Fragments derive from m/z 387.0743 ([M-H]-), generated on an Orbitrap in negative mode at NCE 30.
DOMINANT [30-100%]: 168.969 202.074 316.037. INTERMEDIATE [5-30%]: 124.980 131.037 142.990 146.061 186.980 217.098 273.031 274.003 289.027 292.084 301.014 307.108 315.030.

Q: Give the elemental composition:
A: C19H17ClN2O5
Q: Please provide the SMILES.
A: CCNC(=O)c1noc(-c2cc(Cl)c(O)cc2O)c1-c1ccc(OC)cc1
